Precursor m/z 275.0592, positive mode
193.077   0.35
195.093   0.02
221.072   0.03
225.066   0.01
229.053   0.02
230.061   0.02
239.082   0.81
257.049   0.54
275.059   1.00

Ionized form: [M+H]+. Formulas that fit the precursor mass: C9H14ClF3N2S (+0.3 ppm), C14H11ClN2O2 (+3.7 ppm), C17H7FN2O (-8.5 ppm); 44 CHNOPSFCl formulas within 10 ppm. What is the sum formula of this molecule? C14H11ClN2O2. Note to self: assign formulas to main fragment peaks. 257.049 C14H10ClN2O+; 239.082 C14H11N2O2+; 193.077 C13H9N2+. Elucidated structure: CC(=Cc1ccc(C(=O)O)cc1Cl)c1cnccn1. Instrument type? Bruker timsTOF Pro 2. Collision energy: 20 eV. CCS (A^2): 171.6.
